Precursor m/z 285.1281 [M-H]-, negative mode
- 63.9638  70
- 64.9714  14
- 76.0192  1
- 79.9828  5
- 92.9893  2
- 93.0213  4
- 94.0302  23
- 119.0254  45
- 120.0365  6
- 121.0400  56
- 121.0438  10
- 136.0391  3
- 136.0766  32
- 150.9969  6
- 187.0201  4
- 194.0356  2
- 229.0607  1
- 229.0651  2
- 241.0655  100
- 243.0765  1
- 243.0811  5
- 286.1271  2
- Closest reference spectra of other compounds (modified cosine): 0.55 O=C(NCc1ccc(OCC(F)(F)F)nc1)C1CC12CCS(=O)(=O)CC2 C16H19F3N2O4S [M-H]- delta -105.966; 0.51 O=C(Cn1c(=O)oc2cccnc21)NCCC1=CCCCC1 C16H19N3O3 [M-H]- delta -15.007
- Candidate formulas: C13H22N2O3S (+0.9 ppm), C10H20F2N2O5 (+4.7 ppm), C15H20F2O3 (-9.3 ppm), C9H24ClN4O2P (+9.9 ppm); 30 CHNOPSFCl formulas within 10 ppm
- Best-fit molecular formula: C13H22N2O3S
- Note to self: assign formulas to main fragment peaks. 241.0655 C10H13N2O3S-; 121.0400 C6H5N2O-; 63.9638 O2S-
- Molecular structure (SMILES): CCCCS(=O)(=O)NCc1ccc(OC(C)C)nc1
- MS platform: Bruker timsTOF Pro 2
- CE: 40 eV
- Collision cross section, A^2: 177.1
